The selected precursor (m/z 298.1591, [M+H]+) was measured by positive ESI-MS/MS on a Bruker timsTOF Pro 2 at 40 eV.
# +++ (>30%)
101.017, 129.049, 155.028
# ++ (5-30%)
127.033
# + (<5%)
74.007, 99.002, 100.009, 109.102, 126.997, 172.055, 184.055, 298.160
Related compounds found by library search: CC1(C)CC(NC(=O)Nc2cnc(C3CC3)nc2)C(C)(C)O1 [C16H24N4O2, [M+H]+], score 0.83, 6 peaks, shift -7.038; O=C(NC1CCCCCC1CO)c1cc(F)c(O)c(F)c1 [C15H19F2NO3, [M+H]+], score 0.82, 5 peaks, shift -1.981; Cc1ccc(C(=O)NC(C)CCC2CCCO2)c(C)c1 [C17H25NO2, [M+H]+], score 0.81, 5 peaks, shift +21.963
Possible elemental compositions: C14H23N3O2S (+2.4 ppm), C12H28NO3PS (-3.1 ppm), C13H25ClFNO3 (+3.8 ppm); 21 CHNOPSFCl formulas within 10 ppm
Give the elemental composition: C14H23N3O2S
What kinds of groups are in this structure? amide, thiazole
What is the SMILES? O=C(NCC1CCCC(C)(C)O1)c1cnc(NCC)s1
